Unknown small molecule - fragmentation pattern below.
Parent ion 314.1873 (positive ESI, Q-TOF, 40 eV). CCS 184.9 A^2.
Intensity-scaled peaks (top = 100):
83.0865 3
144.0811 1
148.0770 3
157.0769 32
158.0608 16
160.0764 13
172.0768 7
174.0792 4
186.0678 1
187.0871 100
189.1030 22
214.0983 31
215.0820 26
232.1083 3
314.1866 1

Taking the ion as [M+H]+, the neutral mass is 314.1873 - 1.0073 = 313.1800 Da.
Q: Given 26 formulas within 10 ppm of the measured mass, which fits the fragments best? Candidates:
C9H25FN7O2P +2.8 ppm, 87%
C18H23N3O2 +3.2 ppm, 100%
C8H21F2N9O2 +4.5 ppm, 98%
C10H27N5O4S +5.3 ppm, 65%
C13H24ClN7 +5.9 ppm, 87%
Top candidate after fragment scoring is C18H23N3O2 at +3.2 ppm with RDBE 9.
Explaining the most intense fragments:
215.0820 C12H11N2O2+, loss of C6H13N
214.0983 C12H12N3O+, loss of C6H12O
189.1030 C11H13N2O+, loss of C7H11NO
187.0871 C11H11N2O+, loss of C7H13NO
157.0769 C10H9N2+, loss of C8H15NO2
Top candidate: N-cyclohexyl-2-(6-ethyl-4-oxo-3,4-dihydroquinazolin-2-yl)acetamide, C18H23N3O2, SMILES CCc1ccc2nc(CC(=O)NC3CCCCC3)[nH]c(=O)c2c1
